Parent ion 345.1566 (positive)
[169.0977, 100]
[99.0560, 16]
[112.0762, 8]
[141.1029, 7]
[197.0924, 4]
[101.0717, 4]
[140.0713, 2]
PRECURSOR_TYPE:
[M+H]+
Chemical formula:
C17H20N4O4
Mass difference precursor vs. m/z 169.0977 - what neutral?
C9H8N2O2
Proposed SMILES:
COc1ccc(-c2noc(CCCC(=O)N3CCNC(=O)C3)n2)cc1
Instrument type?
Bruker timsTOF Pro 2
Which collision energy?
40 eV
Collision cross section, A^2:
184.8
